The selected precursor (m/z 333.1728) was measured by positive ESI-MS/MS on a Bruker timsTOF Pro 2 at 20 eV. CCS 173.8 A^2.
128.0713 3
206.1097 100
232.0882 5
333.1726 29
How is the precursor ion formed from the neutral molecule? [M+H]+. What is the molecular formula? C17H21FN4O2. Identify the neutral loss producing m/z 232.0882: C5H11NO. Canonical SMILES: N#Cc1c(F)cccc1N1CCN(C(=O)NCC2CCCO2)CC1. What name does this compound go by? 4-(2-cyano-3-fluorophenyl)-N-[(oxolan-2-yl)methyl]piperazine-1-carboxamide.
